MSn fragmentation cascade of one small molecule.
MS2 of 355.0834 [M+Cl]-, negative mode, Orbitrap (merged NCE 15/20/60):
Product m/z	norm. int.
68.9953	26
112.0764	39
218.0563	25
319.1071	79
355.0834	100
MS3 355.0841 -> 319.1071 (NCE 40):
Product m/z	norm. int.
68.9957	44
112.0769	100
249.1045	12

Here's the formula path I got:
C14H16ClF4N2O2- -(ClH)-> C14H15F4N2O2-
1. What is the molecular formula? C14H16F4N2O2
2. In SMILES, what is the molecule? O=C(Nc1cccc(F)c1)N1CCC(C(O)C(F)(F)F)CC1
